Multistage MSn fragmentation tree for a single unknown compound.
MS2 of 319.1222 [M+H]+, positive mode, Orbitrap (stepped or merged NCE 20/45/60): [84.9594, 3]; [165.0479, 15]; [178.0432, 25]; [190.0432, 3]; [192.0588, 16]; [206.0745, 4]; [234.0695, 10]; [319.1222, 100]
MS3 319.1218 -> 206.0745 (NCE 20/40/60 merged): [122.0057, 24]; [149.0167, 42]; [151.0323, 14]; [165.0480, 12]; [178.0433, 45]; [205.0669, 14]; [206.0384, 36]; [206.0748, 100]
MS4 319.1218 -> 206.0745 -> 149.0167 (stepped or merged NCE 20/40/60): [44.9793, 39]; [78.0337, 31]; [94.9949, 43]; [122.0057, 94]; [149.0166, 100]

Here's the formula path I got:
C15H19N4O2S+ -(C5H7NO2)-> C10H12N3S+ -(C3H7N)-> C7H5N2S+
Suggest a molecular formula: C15H18N4O2S
Top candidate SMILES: Cc1csc2c(N3CCOC(C(=O)NC4CC4)C3)ncnc12
